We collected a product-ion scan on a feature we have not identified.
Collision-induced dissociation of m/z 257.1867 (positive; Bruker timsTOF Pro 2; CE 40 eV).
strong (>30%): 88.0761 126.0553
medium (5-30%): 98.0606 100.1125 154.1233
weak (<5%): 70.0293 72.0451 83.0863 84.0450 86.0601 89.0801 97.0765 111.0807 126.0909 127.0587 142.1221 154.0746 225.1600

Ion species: [M+H]+. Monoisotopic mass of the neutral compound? 256.1787. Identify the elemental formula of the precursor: C13H25N2O3+. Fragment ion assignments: 154.1233 C9H16NO+, 126.0553 C6H8NO2+, 100.1125 C6H14N+, 98.0606 C5H8NO+, 88.0761 C4H10NO+. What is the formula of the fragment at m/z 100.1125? C6H14N+. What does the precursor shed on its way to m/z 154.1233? C4H9NO2. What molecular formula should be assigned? C13H24N2O3. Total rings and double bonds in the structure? 3. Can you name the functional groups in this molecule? lactam, methoxy. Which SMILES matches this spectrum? COCCN1CCC(=O)NC(CC(C)(C)C)C1=O.
